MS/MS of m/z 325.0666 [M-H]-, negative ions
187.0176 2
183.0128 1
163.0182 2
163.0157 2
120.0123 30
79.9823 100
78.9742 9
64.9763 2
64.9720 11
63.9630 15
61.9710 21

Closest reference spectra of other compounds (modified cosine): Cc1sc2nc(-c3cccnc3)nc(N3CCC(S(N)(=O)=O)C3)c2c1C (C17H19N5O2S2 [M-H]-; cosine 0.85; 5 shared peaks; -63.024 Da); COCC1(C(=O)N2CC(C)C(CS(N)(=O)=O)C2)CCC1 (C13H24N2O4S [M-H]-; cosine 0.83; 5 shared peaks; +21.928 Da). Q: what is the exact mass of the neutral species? 326.0737. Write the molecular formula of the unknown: C14H15FN2O4S. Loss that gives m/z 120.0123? C11H8FNO2. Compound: 5-(2-fluorophenyl)-N-(3-sulfamoylpropyl)furan-2-carboxamide. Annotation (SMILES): NS(=O)(=O)CCCNC(=O)c1ccc(-c2ccccc2F)o1. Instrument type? Bruker timsTOF Pro 2. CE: 40 eV. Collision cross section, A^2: 172.1.
